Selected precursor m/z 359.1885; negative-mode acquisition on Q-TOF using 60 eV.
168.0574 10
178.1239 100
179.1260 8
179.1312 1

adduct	[M-H]-
candidate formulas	C16H29ClF4N2 (+0.7 ppm), C11H29FN6O4S (+0.8 ppm), C19H25FN4O2 (-1.0 ppm), C22H24N4O (+2.1 ppm), C17H30FN2O3P (-5.6 ppm); 49 CHNOPSFCl formulas within 10 ppm
formula	C22H24N4O
fragments	178.1239 C11H16NO-; 168.0574 C10H6N3-
smiles	N#Cc1cccc(-c2c[nH]c(CNC(=O)C34CC5CC(CC(C5)C3)C4)n2)c1
